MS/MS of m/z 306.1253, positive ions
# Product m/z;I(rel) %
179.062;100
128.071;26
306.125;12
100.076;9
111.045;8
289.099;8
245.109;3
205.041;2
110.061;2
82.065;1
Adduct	[M+H]+
Candidate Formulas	C15H16FN3O3 (+1.5 ppm), C13H18F3N3S (+2.2 ppm), C10H20ClN7S (-3.0 ppm), C15H16F5N (-7.4 ppm), C12H20FN3O3S (-9.6 ppm); 41 CHNOPSFCl formulas within 10 ppm
Formula	C15H16FN3O3
Precursor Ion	C15H17FN3O3+
Fragments	179.062 C9H8FN2O+; 128.071 C6H10NO2+; 100.076 C5H10NO+
Name	N'-[4-(2-fluorophenyl)-1,3-oxazol-2-yl]hexanediamide
Smiles	c1cccc(F)c1-c1coc(NC(=O)CCCCC(N)=O)n1
Instrument	Bruker timsTOF Pro 2
Collision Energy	20 eV
Ccs	168.2
